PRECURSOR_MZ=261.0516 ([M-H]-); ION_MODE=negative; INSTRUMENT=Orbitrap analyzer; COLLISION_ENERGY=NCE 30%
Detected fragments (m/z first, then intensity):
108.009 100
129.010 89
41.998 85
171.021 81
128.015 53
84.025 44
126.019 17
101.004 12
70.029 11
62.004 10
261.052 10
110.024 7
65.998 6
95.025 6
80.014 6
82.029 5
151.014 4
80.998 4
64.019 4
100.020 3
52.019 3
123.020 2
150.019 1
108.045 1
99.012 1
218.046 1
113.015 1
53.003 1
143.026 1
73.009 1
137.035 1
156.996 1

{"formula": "C9H11FN2O6", "class": "Pyrimidine nucleosides", "name": "5-Fluorouridine", "smiles": "O=c1[nH]c(=O)n(C2OC(CO)C(O)C2O)cc1F"}
